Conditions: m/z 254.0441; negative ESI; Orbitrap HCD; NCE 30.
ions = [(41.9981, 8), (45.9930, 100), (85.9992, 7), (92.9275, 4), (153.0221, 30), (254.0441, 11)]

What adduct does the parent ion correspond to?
[M-H]-
Monoisotopic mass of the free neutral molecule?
255.0523
Predicted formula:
C9H10ClN5O2
Parent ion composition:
C9H9ClN5O2-
Product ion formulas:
153.0221 C7H6ClN2-; 85.9992 CN3O2-; 45.9930 NO2-
Which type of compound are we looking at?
Organic nitrogen compounds > Organonitrogen compounds > Guanidines
Compound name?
Imidacloprid
Predicted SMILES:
O=[N+]([O-])NC1=NCCN1Cc1ccc(Cl)nc1
